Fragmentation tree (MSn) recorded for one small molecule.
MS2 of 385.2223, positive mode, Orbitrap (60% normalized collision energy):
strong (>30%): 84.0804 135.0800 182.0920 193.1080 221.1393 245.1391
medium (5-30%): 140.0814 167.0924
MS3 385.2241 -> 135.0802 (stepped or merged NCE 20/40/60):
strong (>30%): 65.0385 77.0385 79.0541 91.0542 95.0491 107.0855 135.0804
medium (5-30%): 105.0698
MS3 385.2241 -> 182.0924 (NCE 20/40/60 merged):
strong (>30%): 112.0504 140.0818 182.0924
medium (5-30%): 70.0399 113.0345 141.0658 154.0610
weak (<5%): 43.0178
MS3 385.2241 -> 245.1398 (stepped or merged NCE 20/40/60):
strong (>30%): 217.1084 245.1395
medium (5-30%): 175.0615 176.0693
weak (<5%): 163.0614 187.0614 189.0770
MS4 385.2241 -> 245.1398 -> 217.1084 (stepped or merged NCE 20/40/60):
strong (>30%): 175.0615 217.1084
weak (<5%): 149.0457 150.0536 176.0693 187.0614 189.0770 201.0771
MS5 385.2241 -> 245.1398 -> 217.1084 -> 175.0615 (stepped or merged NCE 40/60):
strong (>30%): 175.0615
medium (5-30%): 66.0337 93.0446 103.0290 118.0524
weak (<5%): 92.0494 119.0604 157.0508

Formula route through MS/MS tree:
C21H29N4O3+ -(C12H18N4O2)-> C9H11O+
C21H29N4O3+ -(C13H17NO)-> C8H12N3O2+
C21H29N4O3+ -(C8H12O2)-> C13H17N4O+ -(C2H4)-> C11H13N4O+ -(C3H6)-> C8H7N4O+
Note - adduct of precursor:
[M+H]+
Write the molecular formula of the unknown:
C21H28N4O3
What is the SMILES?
CCc1ccc(OCC(=O)Nc2cnn(CC)c(=O)c2N2CCCCC2)cc1
Which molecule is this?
N-[1-ETHYL-6-OXO-5-(PIPERIDIN-1-YL)-1,6-DIHYDROPYRIDAZIN-4-YL]-2-(4-ETHYLPHENOXY)ACETAMIDE
